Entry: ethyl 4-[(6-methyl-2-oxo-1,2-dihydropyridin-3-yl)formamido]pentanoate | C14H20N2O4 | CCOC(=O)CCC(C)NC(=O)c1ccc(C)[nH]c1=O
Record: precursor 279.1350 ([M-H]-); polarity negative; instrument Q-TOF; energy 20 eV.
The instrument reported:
Big peaks: 279.135 [C14H19N2O4-] / 233.093 [C12H13N2O3-]
Mid-size peaks: 189.103 [C11H13N2O-] / 98.062 [C5H8NO-] / 134.025 [C7H4NO2-] / 133.041 [C7H5N2O-]
CCS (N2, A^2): 170.4
